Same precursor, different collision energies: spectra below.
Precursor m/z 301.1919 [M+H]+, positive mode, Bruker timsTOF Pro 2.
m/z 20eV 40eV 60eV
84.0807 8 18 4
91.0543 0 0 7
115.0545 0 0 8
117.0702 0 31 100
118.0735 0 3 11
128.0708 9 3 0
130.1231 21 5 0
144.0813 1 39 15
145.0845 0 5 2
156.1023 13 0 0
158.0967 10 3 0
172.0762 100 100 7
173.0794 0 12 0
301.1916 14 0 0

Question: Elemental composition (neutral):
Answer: C18H24N2O2
Question: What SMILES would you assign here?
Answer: c1c(C)cc(C)c2cc(C(=O)N3CCC(OCC)CC3)[nH]c12
